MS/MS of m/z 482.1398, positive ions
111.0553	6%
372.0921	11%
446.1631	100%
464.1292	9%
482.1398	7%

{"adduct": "[M+H]+", "formula": "C24H21ClFN5O3", "precursor_ion": "C24H22ClFN5O3+", "fragments": "464.1292 C24H20ClFN5O2+; 446.1631 C24H21FN5O3+; 372.0921 C19H16ClFN3O2+; 111.0553 C5H7N2O+", "neutral_losses": "H2O (water) to 464.1292, ClH (hydrogen chloride) to 446.1631", "groups": "alcohol, methoxy, aniline nitrogen, benzene ring, morpholine, pyrimidine, aryl fluoride", "smiles": "COc1ccc(C(O)c2cc(-c3ncnc4cc(N5CCOCC5)ccc34)c(F)cc2Cl)nn1", "name": "nedisertib", "instrument": "Orbitrap ID-X", "collision_energy": "30% (normalized)"}
